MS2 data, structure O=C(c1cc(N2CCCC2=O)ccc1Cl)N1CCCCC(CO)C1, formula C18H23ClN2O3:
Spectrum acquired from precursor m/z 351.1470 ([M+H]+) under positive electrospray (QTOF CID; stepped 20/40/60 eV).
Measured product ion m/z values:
strong (>30%): 222.032 [C11H9ClNO2+] 351.147 [C18H24ClN2O3+] 194.038 [C10H9ClNO+]
medium (5-30%): 166.006 [C8H5ClNO+] 130.066 [C9H8N+] 138.011 [C7H5ClN+]
CCS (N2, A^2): 180.5
